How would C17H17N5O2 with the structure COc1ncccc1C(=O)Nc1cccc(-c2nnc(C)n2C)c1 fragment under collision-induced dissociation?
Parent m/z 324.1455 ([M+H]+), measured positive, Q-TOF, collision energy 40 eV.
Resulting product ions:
strong (>30%): 136.0398 [C7H6NO2+]
medium (5-30%): 188.1061 203.1293 215.0932 [C11H11N4O+] 324.1463 [C17H18N5O2+]
weak (<5%): 78.0346 [C5H4N+] 80.0499 [C5H6N+] 172.0875 [C10H10N3+]
Collision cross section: 182.3
